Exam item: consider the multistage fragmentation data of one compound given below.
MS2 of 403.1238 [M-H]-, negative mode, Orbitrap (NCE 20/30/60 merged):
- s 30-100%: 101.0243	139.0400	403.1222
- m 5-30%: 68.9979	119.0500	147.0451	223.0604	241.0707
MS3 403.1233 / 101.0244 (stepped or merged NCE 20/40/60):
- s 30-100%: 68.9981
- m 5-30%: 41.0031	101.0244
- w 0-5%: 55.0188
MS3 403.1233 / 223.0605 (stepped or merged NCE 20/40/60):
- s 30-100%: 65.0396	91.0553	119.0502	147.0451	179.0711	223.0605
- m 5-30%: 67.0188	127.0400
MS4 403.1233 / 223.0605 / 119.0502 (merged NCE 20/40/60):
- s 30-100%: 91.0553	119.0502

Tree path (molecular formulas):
C17H23O11-, minus C13H18O8 gives C4H5O3-
C17H23O11-, minus C6H12O6 gives C11H11O5-, minus C3H4O4 gives C8H7O-
Q: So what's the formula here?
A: C17H24O11
Q: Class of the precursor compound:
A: Prenol lipids / Terpene glycosides
Q: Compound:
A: 11-Methylforsythide
Q: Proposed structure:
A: COC(=O)C1=COC(OC2OC(CO)C(O)C(O)C2O)C2C(C(=O)O)CCC12
